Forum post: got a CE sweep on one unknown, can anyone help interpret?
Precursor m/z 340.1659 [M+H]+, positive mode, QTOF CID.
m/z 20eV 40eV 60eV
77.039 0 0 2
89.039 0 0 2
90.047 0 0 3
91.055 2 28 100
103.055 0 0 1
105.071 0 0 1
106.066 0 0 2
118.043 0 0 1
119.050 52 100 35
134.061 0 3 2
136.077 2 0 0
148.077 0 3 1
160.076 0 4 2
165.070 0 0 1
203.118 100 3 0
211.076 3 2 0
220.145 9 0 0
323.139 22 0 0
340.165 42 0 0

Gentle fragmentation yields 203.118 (C12H15N2O+) as the main ion, while stronger fragmentation makes 91.055 (C7H7+) the main ion.
1. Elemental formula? C19H21N3O3
2. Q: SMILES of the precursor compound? NC(=O)c1ccccc1OCc1cccc(C(=O)N2CCC(N)C2)c1
